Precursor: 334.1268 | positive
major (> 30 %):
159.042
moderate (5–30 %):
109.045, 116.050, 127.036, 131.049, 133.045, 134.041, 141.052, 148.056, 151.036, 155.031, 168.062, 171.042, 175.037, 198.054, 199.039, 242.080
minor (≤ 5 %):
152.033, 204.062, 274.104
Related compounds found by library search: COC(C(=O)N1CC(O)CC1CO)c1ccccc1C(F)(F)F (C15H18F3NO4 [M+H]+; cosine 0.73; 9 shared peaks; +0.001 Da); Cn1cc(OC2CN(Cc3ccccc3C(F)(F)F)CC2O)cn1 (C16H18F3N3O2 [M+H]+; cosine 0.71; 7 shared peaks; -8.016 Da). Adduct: [M+H]+. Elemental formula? C15H18F3NO4. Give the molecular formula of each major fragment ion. 168.062 C9H8F2N+; 159.042 C8H6F3+; 127.036 C7H5F2+. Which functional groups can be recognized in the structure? amide, alcohol, methoxy, benzene ring, pyrrolidine, trifluoromethyl. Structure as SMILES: COC(C(=O)N1CC(O)C(OC)C1)c1ccccc1C(F)(F)F. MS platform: Bruker timsTOF Pro 2. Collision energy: 60 eV. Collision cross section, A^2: 164.4.
